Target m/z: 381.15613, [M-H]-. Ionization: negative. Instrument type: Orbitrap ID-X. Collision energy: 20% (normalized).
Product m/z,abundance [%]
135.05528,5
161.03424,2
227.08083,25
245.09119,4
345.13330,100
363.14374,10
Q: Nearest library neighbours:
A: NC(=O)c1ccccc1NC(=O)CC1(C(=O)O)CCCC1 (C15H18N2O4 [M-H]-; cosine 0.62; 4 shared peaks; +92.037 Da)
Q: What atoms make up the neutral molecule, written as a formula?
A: C20H22N4O4
Q: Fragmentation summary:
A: 363.14374 C20H19N4O3-, 245.09119 C13H13N2O3-, 227.08083 C13H11N2O2-, 135.05528 C7H7N2O-
Q: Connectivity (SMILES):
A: NC(=O)c1ccccc1NC(=O)CCCCC(=O)Nc1ccccc1C(N)=O
